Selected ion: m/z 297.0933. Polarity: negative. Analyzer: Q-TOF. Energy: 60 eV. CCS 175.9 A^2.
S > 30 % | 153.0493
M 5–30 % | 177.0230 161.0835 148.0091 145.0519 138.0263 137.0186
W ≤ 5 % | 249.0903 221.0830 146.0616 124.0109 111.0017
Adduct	[M-H]-
Formula	C14H14N6S
Precursor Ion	C14H13N6S-
Smiles	CC(C)c1nccc(Sc2nnc(-c3ccncc3)[nH]2)n1
Name	2-(propan-2-yl)-4-{[5-(pyridin-4-yl)-4H-1,2,4-triazol-3-yl]sulfanyl}pyrimidine
